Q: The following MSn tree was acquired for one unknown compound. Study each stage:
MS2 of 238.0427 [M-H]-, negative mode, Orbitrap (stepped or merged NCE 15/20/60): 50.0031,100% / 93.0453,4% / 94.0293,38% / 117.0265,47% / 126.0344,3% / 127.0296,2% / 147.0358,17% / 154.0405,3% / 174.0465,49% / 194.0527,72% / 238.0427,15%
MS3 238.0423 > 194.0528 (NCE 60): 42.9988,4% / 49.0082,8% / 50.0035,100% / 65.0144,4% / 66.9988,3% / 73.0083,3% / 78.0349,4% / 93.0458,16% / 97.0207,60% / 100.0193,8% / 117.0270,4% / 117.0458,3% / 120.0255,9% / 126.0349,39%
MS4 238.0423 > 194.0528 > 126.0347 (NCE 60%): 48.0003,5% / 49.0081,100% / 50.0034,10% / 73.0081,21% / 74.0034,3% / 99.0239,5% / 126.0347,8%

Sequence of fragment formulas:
C10H6F2N3O2- -(CO2)-> C9H6F2N3-
FORMULA	C10H7F2N3O2
NAME	5-(difluoromethyl)-1-(pyridin-4-yl)-1H-pyrazole-4-carboxylic acid
SMILES	C(=O)(O)c1cnn(-c2ccncc2)c1C(F)F
